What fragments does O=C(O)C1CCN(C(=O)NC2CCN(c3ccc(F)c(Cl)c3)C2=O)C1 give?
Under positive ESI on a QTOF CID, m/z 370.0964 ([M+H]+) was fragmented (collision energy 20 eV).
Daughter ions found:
370.098 ; intensité 100.0 "C16H18ClFN3O4+" | 352.086 ; intensité 3.8 "C16H16ClFN3O3+" | 255.034 ; intensité 75.3 "C11H9ClFN2O2+" | 229.054 ; intensité 32.9 "C10H11ClFN2O+" | 227.039 ; intensité 3.6 "C10H9ClFN2O+" | 212.028 ; intensité 3.9 "C10H8ClFNO+" | 142.051 ; intensité 26.6 | 116.071 ; intensité 73.1 "C5H10NO2+" | 98.061 ; intensité 9.2 "C5H8NO+"
Collision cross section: 189.4
